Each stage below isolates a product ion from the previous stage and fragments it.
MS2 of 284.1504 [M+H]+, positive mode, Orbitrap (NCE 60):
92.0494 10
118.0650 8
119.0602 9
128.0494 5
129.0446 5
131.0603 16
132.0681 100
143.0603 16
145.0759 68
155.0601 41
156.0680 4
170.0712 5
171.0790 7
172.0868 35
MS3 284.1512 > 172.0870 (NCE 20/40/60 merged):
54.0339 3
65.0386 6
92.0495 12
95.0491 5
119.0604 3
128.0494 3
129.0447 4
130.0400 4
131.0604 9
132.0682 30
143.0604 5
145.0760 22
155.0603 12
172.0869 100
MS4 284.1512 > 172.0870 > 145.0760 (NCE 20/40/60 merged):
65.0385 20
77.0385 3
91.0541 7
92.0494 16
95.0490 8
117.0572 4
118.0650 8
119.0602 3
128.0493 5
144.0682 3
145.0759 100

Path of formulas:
C15H18N5O+ -(C5H8N2O)-> C10H10N3+ -(CHN)-> C9H9N2+
What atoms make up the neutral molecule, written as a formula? C15H17N5O. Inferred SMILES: CC(C)c1noc(CNc2ccccc2-n2cccn2)n1.
